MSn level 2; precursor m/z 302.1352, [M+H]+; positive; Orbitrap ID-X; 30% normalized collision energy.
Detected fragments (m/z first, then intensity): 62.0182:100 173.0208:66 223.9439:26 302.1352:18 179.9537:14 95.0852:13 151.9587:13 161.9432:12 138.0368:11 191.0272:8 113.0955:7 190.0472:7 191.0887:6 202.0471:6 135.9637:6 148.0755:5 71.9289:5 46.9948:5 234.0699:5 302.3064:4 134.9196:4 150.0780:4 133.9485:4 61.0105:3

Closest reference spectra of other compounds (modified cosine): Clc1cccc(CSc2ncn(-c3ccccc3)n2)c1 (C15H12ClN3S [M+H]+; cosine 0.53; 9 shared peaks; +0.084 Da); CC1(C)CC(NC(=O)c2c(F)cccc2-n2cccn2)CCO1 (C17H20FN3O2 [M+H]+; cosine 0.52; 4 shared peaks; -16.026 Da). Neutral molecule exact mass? 301.1290. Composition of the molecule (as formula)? C15H18F3NO2.
